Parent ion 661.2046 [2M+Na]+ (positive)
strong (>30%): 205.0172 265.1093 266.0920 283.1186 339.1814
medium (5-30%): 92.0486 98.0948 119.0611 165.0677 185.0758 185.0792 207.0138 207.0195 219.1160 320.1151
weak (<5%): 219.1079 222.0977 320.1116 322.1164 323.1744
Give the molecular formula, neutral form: C16H18ClN3O2. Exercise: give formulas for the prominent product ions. 205.0172 C10H6ClN2O+, 98.0948 C6H12N+, 92.0486 C6H6N+. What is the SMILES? c1ccc(Cl)cc1-n1cc(C(=O)N2CCOC(C)(C)C2)cn1. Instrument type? Bruker timsTOF Pro 2. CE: 60 eV.
